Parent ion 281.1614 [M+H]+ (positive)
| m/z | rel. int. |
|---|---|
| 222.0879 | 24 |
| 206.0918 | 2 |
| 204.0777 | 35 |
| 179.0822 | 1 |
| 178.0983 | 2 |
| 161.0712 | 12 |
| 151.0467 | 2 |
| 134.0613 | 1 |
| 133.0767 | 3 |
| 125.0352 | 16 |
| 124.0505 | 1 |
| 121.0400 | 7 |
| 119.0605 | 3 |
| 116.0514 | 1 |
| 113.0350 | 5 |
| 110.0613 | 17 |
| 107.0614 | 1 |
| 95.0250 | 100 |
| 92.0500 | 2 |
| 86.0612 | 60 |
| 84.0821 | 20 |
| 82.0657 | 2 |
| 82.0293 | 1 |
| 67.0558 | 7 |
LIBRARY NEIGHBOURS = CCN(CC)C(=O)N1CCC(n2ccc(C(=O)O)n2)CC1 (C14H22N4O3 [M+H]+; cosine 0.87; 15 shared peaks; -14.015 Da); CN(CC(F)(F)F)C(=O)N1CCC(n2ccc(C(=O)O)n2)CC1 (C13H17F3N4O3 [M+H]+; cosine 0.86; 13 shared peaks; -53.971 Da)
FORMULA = C13H20N4O3
DIAGNOSTIC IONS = 84.0821 = tetrahydropyridinium (piperidine type)
SMILES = CCN(C)C(=O)N1CCC(n2ccc(C(=O)O)n2)CC1
INSTRUMENT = Bruker timsTOF Pro 2
COLLISION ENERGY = 40 eV
CCS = 159.4
